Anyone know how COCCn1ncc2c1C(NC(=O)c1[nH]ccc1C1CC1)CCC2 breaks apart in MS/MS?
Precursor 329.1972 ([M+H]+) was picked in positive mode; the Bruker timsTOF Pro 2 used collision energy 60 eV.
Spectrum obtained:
**+++ (over 30%)** 149.1087 [C9H13N2+],147.0927 [C9H11N2+],121.0770 [C7H9N2+],120.0815 [C8H10N+],107.0623 [C6H7N2+],106.0656 [C7H8N+],94.0656 [C6H8N+],77.0391 [C6H5+]
